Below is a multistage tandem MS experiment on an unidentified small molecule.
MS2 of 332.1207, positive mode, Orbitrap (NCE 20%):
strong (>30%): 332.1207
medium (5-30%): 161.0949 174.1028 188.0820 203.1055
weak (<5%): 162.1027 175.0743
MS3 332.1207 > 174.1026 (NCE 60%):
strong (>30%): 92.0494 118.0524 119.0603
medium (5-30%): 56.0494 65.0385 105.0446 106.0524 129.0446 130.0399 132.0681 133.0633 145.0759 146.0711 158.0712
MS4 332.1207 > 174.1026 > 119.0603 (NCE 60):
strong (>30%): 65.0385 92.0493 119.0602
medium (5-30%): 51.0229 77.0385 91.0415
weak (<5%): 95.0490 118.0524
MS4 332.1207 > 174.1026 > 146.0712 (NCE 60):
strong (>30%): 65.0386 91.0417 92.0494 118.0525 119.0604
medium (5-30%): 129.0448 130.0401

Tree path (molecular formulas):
C17H16F2N3O2+ -(C7H4F2O2)-> C10H12N3+ -(C3H5N)-> C7H7N2+
C17H16F2N3O2+ -(C7H4F2O2)-> C10H12N3+ -(C2H4)-> C8H8N3+
Anyone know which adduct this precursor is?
[M+H]+
Which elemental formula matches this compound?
C17H15F2N3O2
Structure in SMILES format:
CCn1c(NC(=O)COc2ccc(F)cc2F)nc2ccccc21
Identify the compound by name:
2-(2,4-difluorophenoxy)-N-(1-ethyl-1H-benzimidazol-2-yl)acetamide
